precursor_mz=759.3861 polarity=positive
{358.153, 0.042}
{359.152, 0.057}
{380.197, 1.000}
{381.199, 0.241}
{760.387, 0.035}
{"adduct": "[2M+H]+", "formula": "C22H25N3O3", "fragments": "380.197 C22H26N3O3+", "instrument": "Bruker timsTOF Pro 2", "collision_energy": "20 eV", "ccs": "271.5"}
